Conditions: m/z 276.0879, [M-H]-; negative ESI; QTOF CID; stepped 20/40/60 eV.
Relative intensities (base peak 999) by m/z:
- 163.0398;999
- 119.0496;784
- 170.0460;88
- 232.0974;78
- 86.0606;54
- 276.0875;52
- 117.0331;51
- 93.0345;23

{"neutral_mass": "277.0950", "precursor_ion": "C14H14NO5-", "fragments": "232.0974 C13H14NO3-; 170.0460 C7H8NO4-; 119.0496 C8H7O-", "neutral_losses": "CO2 (carbon dioxide) to 232.0974", "formula": "C14H15NO5", "rdbe": "8", "groups": "carboxylic acid, amide, benzene ring, morpholine", "smiles": "O=C(O)C1COCCN1C(=O)C1Cc2ccccc2O1", "name": "4-(2,3-dihydro-1-benzofuran-2-carbonyl)morpholine-3-carboxylic acid"}
